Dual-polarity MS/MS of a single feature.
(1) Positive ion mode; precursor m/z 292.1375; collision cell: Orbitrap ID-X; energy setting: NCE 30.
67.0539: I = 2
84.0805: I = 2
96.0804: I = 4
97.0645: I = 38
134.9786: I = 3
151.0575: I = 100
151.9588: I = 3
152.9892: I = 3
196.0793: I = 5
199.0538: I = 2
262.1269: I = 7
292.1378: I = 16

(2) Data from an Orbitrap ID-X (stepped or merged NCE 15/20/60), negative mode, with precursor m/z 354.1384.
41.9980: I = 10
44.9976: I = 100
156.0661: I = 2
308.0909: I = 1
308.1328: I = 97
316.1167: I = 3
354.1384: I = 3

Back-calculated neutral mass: 309.1408 from 292.1375 as [M+H-H2O]+; 309.1402 from 354.1384 as [M+HCOO]-.
{"formula": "C16H23NO3S", "fragments": "from the [M+HCOO]- precursor, 308.1328 C16H22NO3S-; 41.9980 CNO-", "smiles": "O=C(NCC1(O)CCOCC1)C1(c2cccs2)CCCC1"}
